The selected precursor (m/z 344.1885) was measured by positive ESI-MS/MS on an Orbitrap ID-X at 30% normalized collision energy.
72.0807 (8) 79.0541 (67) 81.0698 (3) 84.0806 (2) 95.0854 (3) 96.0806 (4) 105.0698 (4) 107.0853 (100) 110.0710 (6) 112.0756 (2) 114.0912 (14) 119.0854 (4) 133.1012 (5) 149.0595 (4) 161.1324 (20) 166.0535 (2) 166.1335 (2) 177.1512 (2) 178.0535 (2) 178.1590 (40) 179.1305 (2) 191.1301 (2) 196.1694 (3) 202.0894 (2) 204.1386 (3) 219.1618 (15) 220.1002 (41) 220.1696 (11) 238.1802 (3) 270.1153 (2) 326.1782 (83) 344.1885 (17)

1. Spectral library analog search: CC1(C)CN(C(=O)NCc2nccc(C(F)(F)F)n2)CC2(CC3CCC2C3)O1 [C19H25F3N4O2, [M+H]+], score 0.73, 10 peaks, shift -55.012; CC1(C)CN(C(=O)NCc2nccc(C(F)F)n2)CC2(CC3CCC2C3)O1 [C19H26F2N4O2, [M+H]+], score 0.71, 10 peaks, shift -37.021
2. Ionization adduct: [M+H]+
3. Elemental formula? C17H29NO4S
4. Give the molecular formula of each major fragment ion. 326.1782 C17H28NO3S+, 220.1002 C9H18NO3S+, 219.1618 C14H21NO+, 178.1590 C12H20N+, 161.1324 C12H17+, 114.0912 C6H12NO+, 107.0853 C8H11+, 79.0541 C6H7+
5. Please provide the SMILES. CC(C)S(=O)(=O)CC(=O)N1CC(C)(C)OC2(CC3CCC2C3)C1
